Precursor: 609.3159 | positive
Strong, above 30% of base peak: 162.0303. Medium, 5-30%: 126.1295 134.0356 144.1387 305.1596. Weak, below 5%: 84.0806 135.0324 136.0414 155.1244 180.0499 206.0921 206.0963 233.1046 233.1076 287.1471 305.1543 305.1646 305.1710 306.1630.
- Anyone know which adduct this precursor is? [2M+H]+
- MONOISOTOPIC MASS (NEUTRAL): 304.1535
- Molecular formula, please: C15H20N4O3
- Elemental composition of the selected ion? C30H41N8O6+
- Write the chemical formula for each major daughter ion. 305.1596 C15H21N4O3+, 162.0303 C7H4N3O2+, 144.1387 C8H18NO+, 134.0356 C6H4N3O+, 126.1295 C8H16N+
- Structure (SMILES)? C(C)C1CN(C(=O)c2ccc3[nH]c(=O)[nH]c3n2)CC(CC)O1
- Identified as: 5-(2,6-diethylmorpholine-4-carbonyl)-1H,2H,3H-imidazo[4,5-b]pyridin-2-one
- Instrument: Bruker timsTOF Pro 2
- Energy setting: 60 eV
- Collision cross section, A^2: 255.8
